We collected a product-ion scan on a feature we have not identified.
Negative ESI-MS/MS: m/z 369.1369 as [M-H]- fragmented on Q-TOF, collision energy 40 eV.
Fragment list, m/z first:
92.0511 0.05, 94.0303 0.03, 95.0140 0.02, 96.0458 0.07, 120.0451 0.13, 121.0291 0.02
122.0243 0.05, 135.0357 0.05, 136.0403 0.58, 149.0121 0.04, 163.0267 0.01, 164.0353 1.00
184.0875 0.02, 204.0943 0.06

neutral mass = 370.1441
precursor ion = C19H18FN4O3-
fragments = 204.0943 C11H11FN3-, 164.0353 C8H6NO3-, 136.0403 C7H6NO2-, 135.0357 C7H4FN2-, 122.0243 C6H4NO2-, 120.0451 C7H6NO-, 96.0458 C5H6NO-, 92.0511 C6H6N-
formula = C19H19FN4O3
groups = amide; phenol; aniline nitrogen; nitrile; benzene ring; pyridine; piperazine
smiles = Cc1cc(O)cc(=O)n1CC(=O)N1CCN(c2ccc(C#N)cc2F)CC1
